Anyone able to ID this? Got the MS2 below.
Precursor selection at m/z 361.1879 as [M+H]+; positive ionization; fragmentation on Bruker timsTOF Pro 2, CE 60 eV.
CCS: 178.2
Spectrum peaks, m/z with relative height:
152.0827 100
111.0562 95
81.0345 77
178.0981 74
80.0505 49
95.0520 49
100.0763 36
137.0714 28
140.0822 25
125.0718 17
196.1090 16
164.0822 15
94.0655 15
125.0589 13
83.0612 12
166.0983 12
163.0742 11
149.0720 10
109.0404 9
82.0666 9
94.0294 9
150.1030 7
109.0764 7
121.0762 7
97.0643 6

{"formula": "C18H24N4O4", "smiles": "CN(CC1CN(C(=O)CCc2ccoc2)CCO1)c1nccn(C)c1=O", "name": "3-[({4-[3-(furan-3-yl)propanoyl]morpholin-2-yl}methyl)(methyl)amino]-1-methyl-1,2-dihydropyrazin-2-one"}
